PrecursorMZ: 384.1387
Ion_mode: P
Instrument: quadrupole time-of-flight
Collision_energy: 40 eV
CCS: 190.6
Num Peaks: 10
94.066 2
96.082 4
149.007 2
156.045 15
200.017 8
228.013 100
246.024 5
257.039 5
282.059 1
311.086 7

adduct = [M+H]+
precursor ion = C20H22N3O3S+
formula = C20H21N3O3S
smiles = CCNC(=O)C1CCN(C(=O)c2csc(-c3cc4ccccc4o3)n2)CC1
name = 1-[2-(1-benzofuran-2-yl)-1,3-thiazole-4-carbonyl]-N-ethylpiperidine-4-carboxamide
